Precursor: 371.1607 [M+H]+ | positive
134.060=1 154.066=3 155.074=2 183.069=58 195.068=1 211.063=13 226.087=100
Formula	C20H22N2O5
Precursor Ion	C20H23N2O5+
Smiles	COc1ccc(Nc2ccccc2C(=O)N2CCOC(CC(=O)O)C2)cc1
Instrument	Bruker timsTOF Pro 2
Collision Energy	20/40/60 eV combined
Ccs	184.3
